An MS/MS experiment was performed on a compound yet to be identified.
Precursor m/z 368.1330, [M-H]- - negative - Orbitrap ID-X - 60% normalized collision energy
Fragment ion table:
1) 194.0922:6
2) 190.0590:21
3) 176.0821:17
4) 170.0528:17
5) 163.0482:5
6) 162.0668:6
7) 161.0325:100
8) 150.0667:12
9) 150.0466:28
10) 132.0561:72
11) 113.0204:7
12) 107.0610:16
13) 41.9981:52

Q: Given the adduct [M-H]-, what is the neutral mass? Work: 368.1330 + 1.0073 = 369.1403 Da.
formula_candidates=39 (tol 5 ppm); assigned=C16H18F3N5O2; error=-2.7 ppm; rdbe=9
What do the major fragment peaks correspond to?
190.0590 C7H7F3N3-, loss of C9H10N2O2
176.0821 C9H10N3O-, loss of C7H7F3N2O
170.0528 C7H6F2N3-, loss of C9H11FN2O2
161.0325 C6H4F3N2-, loss of C10H13N3O2
150.0466 C7H5FN3-, loss of C9H12F2N2O2
132.0561 C7H6N3-, loss of C9H11F3N2O2
41.9981 CNO-, loss of C15H17F3N4O; cyanate
Likely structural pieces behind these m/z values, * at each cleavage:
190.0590 *N1CCc2[nH]nc(C(F)(F)F)c2C1
Correct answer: CC1Cc2c(C(=O)N3CCc4[nH]nc(C(F)(F)F)c4C3)n[nH]c2C(C)O1 with formula C16H18F3N5O2
